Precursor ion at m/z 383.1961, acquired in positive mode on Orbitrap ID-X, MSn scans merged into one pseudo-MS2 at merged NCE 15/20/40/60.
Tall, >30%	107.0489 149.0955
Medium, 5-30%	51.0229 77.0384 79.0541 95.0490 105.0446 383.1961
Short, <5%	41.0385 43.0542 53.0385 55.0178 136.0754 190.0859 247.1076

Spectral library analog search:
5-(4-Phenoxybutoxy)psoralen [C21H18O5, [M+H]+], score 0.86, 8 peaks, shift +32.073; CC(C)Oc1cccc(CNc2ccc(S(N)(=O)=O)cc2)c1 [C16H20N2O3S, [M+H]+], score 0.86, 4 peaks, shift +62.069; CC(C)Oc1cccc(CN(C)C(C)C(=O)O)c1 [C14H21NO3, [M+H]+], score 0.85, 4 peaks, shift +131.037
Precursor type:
[M+H]+
How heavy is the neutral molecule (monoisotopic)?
382.1893
Provide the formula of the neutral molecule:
C22H26N2O4
Identify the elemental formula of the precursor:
C22H27N2O4+
Exercise: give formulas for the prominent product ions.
149.0955 C10H13O+; 107.0489 C7H7O+; 95.0490 C6H7O+
Identify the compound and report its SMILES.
CCCOc1ccc(CNC(=O)C2CC(=O)N(c3ccc(OC)cc3)C2)cc1
